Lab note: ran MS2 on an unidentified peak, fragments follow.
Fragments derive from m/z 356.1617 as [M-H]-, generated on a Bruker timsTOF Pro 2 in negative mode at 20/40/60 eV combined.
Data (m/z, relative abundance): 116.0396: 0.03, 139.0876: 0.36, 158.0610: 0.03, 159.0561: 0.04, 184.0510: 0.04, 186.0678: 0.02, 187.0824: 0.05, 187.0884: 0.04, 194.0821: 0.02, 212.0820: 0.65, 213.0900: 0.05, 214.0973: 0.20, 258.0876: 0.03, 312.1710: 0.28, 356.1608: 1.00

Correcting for [M-H]-, the parent compound comes out at 356.1617 + 1.0073 = 357.1690 Da.
10 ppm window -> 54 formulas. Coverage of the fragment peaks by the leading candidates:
C19H23N3O4 +0.3 ppm, 96%
C11H25ClFN7O3 -0.5 ppm, 91%
C11H27N5O6S +2.2 ppm, 90%
C19H23N3O4 is favoured by the fragmentation data (+0.3 ppm; RDBE 10).
Formulas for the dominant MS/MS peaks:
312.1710 C18H22N3O2-, loss of carbon dioxide (CO2)
214.0973 C12H12N3O-, loss of C7H10O3
212.0820 C12H10N3O-, loss of C7H12O3
159.0561 C9H7N2O-, loss of C10H15NO3
139.0876 C7H11N2O-, loss of C12H11NO3
These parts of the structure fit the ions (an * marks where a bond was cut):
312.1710 *C1CCCN1C(=O)c1cccc(-c2noc(CC(C)(C)C)n2)c1
159.0561 *Cc1nc(-c2cccc(*)c2)no1
139.0876 *c1noc(CC(C)(C)C)n1
Identified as (2R)-1-{3-[5-(2,2-dimethylpropyl)-1,2,4-oxadiazol-3-yl]benzoyl}pyrrolidine-2-carboxylic acid (C19H23N3O4); SMILES: CC(C)(C)Cc1nc(-c2cccc(C(=O)N3CCCC3C(=O)O)c2)no1
